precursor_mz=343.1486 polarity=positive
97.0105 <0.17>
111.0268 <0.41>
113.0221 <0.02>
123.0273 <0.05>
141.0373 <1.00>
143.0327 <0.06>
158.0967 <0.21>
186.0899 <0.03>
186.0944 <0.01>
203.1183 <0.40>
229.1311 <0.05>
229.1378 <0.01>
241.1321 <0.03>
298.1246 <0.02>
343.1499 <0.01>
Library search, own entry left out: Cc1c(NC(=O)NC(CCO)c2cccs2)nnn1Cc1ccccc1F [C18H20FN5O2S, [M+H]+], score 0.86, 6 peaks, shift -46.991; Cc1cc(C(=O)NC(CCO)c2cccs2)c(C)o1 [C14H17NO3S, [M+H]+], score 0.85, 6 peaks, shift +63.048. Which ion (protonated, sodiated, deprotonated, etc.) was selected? [M+H]+. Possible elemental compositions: C16H21ClF2N4 (-2.8 ppm), C19H22N2O2S (+3.3 ppm), C14H28FO4PS (-4.9 ppm); 63 CHNOPSFCl formulas within 10 ppm. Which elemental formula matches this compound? C19H22N2O2S. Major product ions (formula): 241.1321 C15H17N2O+; 203.1183 C12H15N2O+; 158.0967 C11H12N+; 141.0373 C7H9OS+; 123.0273 C7H7S+; 111.0268 C6H7S+; 97.0105 C5H5S+. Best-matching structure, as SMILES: CCc1cccc2c(CC(=O)NC(CCO)c3cccs3)c[nH]c12. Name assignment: 2-(7-ethyl-1H-indol-3-yl)-N-[3-hydroxy-1-(thiophen-2-yl)propyl]acetamide. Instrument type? Bruker timsTOF Pro 2. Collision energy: 20 eV. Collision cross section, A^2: 177.5.
